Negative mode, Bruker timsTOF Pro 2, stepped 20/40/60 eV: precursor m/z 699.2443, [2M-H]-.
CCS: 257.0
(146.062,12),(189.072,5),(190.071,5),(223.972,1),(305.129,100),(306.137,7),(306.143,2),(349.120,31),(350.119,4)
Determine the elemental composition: C20H18N2O4. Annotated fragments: 349.120 C20H17N2O4-, 305.129 C19H17N2O2-, 146.062 C9H8NO-. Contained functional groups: carboxylic acid; amide; lactam; benzene ring. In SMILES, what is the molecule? O=C(CN1Cc2ccccc2C1=O)NC1CC(C(=O)O)c2ccccc21. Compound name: 3-[2-(1-oxo-2,3-dihydro-1H-isoindol-2-yl)acetamido]-2,3-dihydro-1H-indene-1-carboxylic acid.
